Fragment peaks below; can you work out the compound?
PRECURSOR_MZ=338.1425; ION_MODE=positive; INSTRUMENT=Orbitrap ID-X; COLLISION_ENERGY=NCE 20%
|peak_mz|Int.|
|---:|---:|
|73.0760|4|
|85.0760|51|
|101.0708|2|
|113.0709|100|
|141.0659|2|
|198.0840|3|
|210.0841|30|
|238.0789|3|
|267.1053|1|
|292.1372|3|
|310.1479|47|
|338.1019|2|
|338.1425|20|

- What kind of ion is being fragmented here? [M+H]+
- Based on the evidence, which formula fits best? C15H17F2N5O2
- What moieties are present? amide; lactam; tertiary amine; benzene ring; piperazine; pyrazole
- 2D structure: O=C1CN(CC(=O)Nc2nn(CC(F)F)c3ccccc23)CCN1
